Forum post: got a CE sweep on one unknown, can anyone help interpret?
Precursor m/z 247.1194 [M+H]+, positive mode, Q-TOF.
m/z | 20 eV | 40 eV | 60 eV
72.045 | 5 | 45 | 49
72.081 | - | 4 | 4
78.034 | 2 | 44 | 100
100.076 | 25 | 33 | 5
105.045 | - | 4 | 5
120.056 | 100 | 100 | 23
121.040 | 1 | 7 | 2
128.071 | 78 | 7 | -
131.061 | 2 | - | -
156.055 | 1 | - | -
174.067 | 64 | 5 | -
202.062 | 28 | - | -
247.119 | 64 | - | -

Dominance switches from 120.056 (C6H6N3+) to 78.034 (C5H4N+) across the collision energy range.
fragments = 202.062 C10H8N3O2+, 174.067 C9H8N3O+, 120.056 C6H6N3+, 100.076 C5H10NO+, 78.034 C5H4N+, 72.045 C3H6NO+
formula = C12H14N4O2
name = N,N-dimethyl-3-[3-(pyridin-2-yl)-1,2,4-oxadiazol-5-yl]propanamide
smiles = CN(C)C(=O)CCc1nc(-c2ccccn2)no1
